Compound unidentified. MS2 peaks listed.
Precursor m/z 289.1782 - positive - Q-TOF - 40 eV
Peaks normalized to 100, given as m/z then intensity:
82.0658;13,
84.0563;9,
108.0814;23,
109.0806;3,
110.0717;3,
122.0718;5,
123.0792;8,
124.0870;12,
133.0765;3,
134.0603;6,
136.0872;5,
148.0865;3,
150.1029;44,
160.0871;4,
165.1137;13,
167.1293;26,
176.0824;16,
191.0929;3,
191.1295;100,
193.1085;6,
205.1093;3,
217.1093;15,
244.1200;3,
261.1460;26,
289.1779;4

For [M+H]+ the neutral molecule weighs 289.1782 - 1.0073 = 288.1709.
Filtering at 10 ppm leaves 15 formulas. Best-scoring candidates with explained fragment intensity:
C11H21FN6O2 -0.3 ppm, 54%
C12H25N4O2P -2.0 ppm, 54%
C14H20N6O +3.7 ppm, 99%
C13H24N2O5 +8.3 ppm, 83%
C15H25FO4 -9.6 ppm, 49%
Fragment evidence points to C14H20N6O; deviation +3.7 ppm, 8 rings plus double bonds.
Subformula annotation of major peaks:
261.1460 C12H17N6O+, loss of ethylene (C2H4)
176.0824 C9H10N3O+, loss of C5H11N3
167.1293 C8H15N4+, loss of C6H6N2O
165.1137 C8H13N4+, loss of C6H8N2O
150.1029 C8H12N3+, loss of C6H9N3O
124.0870 C6H10N3+, loss of C8H11N3O
122.0718 C6H8N3+, loss of C8H13N3O
84.0563 C3H6N3+, loss of C11H15N3O
82.0658 C5H8N+, loss of C9H13N5O
Explained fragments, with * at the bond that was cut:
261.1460 *Oc1cc(N2CCC(c3nncn3C)CC2)ncn1
176.0824 *Oc1cc(N2CCC(*)CC2)ncn1
167.1293 *N1CCC(c2nncn2C)CC1
165.1137 *N1CCC(c2nncn2C)CC1
Spectrum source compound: CCOc1cc(N2CCC(c3nncn3C)CC2)ncn1, C14H20N6O.
